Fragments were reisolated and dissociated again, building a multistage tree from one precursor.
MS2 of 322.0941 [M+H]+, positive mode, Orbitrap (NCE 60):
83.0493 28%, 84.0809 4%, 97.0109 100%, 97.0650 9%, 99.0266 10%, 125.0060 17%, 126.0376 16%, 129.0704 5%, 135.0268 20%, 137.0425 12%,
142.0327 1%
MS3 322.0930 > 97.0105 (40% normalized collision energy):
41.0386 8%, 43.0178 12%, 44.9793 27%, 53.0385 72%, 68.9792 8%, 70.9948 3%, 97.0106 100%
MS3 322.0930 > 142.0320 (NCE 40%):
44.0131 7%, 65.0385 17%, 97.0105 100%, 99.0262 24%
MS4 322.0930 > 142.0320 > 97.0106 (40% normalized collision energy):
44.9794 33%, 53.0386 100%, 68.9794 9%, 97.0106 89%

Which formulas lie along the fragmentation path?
C16H20NO2S2+ -(C11H15NO2S)-> C5H5S+
C16H20NO2S2+ -(C10H12OS)-> C6H8NOS+ -(CH3NO)-> C5H5S+
Question: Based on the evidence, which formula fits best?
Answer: C16H19NO2S2
Question: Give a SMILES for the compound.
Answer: O=C(Cc1cccs1)NCC1(c2cccs2)CCOCC1
